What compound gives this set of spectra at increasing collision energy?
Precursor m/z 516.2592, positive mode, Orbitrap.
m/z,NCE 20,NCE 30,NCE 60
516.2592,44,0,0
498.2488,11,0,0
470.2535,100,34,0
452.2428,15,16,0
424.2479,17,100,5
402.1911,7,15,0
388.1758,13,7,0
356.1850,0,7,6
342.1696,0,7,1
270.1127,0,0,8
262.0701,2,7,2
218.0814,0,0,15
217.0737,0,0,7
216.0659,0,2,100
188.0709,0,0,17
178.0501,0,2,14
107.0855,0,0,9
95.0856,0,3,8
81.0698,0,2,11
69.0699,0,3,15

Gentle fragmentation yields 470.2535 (C27H36NO6+) as the main ion, while stronger fragmentation makes 216.0659 (C12H10NO3+) the main ion.
Adduct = [M+H]+
Fragments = 498.2488 C28H36NO7+, 470.2535 C27H36NO6+, 452.2428 C27H34NO5+, 424.2479 C26H34NO4+, 402.1911 C22H28NO6+, 388.1758 C21H26NO6+, 218.0814 C12H12NO3+, 216.0659 C12H10NO3+
Formula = C28H37NO8
Class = Carboxylic acids and derivatives / Amino acids, peptides, and analogues
Smiles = CC(C)=CCCC(C)=CCCC1(C)Oc2c(c(O)cc3c2CN(C(CCC(=O)O)C(=O)O)C3=O)CC1O
